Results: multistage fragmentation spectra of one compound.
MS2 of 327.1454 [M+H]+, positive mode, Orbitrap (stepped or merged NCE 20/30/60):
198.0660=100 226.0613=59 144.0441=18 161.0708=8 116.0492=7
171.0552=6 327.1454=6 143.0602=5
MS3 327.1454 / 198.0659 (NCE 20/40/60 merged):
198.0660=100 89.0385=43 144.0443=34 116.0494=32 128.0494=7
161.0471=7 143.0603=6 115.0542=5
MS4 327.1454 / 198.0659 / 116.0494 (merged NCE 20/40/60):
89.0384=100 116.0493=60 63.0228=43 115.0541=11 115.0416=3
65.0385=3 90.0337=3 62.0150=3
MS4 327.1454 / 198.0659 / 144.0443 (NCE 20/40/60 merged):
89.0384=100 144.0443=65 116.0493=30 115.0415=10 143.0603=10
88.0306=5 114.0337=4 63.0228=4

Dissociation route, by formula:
C17H19N4O3+, minus C6H11NO2 gives C11H8N3O+, minus C3H2N2O gives C8H6N+
C17H19N4O3+, minus C6H11NO2 gives C11H8N3O+, minus C2H2N2 gives C9H6NO+
{"formula": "C17H18N4O3", "smiles": "O=C(Cn1c(-c2nnco2)cc2ccccc21)NCC1CCCO1"}
